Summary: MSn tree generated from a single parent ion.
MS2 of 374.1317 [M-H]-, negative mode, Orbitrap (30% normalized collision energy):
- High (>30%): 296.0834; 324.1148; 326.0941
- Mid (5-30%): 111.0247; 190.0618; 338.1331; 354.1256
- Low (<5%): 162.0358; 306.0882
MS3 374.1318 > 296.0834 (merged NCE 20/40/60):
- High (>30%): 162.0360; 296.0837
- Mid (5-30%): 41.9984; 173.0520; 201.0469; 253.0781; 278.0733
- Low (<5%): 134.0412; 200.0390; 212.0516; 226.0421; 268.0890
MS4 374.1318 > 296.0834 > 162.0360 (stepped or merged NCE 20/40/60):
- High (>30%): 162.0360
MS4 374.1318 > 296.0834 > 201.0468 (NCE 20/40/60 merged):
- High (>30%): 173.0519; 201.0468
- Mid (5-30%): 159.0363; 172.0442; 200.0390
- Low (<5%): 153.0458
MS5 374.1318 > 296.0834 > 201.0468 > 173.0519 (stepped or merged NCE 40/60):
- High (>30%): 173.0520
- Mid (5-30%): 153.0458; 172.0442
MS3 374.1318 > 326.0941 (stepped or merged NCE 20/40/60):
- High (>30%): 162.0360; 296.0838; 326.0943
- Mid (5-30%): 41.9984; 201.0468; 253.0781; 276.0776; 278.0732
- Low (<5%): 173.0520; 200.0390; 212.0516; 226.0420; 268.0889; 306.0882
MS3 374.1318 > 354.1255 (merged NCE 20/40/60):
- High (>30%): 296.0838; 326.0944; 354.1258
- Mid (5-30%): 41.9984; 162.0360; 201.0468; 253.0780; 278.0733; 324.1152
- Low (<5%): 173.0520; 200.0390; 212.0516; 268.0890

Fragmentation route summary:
C19H18F2N3O3- -(C2H5F)-> C17H13FN3O3-
C19H18F2N3O3- -(FH)-> C19H17FN3O3-
Suggest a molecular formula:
C19H19F2N3O3
Elucidated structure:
O=C(NCc1nc2c(c(=O)[nH]1)COCC2)C1(c2c(F)cccc2F)CCC1
